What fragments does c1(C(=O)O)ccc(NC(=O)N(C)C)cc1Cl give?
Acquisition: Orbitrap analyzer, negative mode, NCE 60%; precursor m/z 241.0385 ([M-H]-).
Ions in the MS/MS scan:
[41.9981, 91] <CNO->,[65.0029, 12],[65.9981, 7],[74.0034, 3],[88.0189, 18] <C6H2N->,[88.0401, 3],[90.0345, 5] <C6H4N->,[111.0562, 95],[116.0140, 100] <C7H2NO->,[126.0112, 4] <C6H5ClN->,[146.0486, 3] <C8H6N2O->,[151.9907, 26] <C7H3ClNO->,[161.0721, 13] <C9H9N2O->,[197.0491, 3] <C9H10ClN2O->
